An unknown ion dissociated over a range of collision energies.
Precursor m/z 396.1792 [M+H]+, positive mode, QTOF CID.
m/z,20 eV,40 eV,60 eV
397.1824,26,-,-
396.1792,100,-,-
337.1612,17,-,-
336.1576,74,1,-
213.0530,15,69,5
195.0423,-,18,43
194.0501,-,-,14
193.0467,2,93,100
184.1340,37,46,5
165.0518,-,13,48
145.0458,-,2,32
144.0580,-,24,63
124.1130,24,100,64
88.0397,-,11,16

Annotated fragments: 336.1576 C19H21F3NO+, 213.0530 C11H8F3O+, 195.0423 C11H6F3+, 184.1340 C10H18NO2+, 124.1130 C8H14N+, 88.0397 C3H6NO2+
Which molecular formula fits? C21H24F3NO3
Translate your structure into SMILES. COC(=O)C1CC2CCCCC2N1C(=O)C1CC1c1ccccc1C(F)(F)F
